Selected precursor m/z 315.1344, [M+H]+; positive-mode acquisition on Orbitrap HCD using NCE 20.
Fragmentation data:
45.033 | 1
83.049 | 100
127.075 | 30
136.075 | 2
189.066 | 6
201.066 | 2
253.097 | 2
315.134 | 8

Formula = C17H18N2O4
Smiles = O=C(c1cc(-c2ccccc2)on1)N1CCC2(CC1)OCCO2
